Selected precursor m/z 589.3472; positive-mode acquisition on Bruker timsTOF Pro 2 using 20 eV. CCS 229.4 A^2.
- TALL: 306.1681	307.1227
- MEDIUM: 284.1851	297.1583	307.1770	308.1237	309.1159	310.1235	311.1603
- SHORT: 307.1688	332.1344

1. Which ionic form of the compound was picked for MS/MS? [2M+Na]+
2. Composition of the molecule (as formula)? C15H25NO4
